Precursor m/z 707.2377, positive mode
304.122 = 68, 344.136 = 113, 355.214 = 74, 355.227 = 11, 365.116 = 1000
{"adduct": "[2M+Na]+", "formula": "C15H22N2O5S", "smiles": "COc1cc(C)c(S(=O)(=O)NC2CCCCNC2=O)cc1OC", "instrument": "Bruker timsTOF Pro 2", "collision_energy": "20 eV", "ccs": "253.0"}
